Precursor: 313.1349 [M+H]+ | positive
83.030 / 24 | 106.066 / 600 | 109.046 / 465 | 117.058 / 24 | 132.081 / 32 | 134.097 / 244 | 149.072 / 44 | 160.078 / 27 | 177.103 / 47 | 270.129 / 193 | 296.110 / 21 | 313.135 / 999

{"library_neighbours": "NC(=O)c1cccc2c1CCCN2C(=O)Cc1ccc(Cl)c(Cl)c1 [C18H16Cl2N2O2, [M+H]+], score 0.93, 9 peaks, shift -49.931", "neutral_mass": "312.1274", "formula": "C18H17FN2O2", "fragments": "270.129 C17H17FNO+; 177.103 C10H13N2O+; 132.081 C9H10N+; 109.046 C7H6F+", "diagnostic_ions": "109.046 = fluorobenzyl", "smiles": "NC(=O)c1cccc2c1CCCN2C(=O)Cc1ccccc1F", "instrument": "Bruker timsTOF Pro 2", "collision_energy": "stepped 20/40/60 eV", "ccs": "240.3"}
